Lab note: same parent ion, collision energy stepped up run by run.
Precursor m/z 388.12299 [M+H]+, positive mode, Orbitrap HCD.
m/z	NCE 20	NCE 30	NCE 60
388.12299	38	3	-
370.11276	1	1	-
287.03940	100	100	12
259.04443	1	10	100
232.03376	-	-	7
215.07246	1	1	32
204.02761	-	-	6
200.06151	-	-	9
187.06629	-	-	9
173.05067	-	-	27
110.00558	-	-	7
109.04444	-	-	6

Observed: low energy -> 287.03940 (C13H8FN4OS+) base peak; high energy -> 259.04443 (C12H8FN4S+) base peak.
{"formula": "C18H18FN5O2S", "smiles": "C1CCC(CNC(=O)CSc2nnc3ccc(-c4ccc(F)cc4)nn23)O1"}
